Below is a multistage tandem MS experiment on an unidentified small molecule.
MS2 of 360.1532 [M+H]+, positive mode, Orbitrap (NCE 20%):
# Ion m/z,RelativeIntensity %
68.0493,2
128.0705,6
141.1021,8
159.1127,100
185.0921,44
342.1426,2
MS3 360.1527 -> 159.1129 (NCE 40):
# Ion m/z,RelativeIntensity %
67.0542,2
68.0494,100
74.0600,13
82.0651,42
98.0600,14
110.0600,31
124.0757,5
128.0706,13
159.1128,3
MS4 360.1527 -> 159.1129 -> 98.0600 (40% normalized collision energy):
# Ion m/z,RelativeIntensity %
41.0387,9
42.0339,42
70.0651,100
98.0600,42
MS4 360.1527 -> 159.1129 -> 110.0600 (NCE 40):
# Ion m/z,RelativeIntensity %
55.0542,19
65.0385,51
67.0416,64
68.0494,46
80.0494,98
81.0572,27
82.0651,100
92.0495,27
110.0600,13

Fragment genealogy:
C16H21F3N3O3+ -(C9H6F3NO)-> C7H15N2O2+ -(C2H7NO)-> C5H8NO+
C16H21F3N3O3+ -(C9H6F3NO)-> C7H15N2O2+ -(CH7NO)-> C6H8NO+
FORMULA	C16H20F3N3O3
SMILES	CNC(=O)CC1CN(C(=O)NCc2cccc(C(F)(F)F)c2)CC1O
